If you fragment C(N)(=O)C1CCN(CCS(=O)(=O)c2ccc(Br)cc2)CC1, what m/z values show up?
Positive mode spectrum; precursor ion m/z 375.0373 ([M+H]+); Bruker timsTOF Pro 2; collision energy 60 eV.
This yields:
Big peaks: 154.9489,141.1026,138.0915,120.0813,112.0761,110.0970,98.0605,96.0816,82.0659. Mid-size peaks: 110.0601,94.0655,93.0582.
CCS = 177.5
